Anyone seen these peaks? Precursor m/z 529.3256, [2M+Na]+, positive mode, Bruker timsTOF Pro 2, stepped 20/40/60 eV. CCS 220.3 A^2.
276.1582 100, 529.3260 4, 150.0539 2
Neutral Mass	253.1678
Formula	C14H23NO3
Precursor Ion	C28H46N2NaO6+
Smiles	O=C(C1CCOC1)N1CCC12CCC(CO)CC2
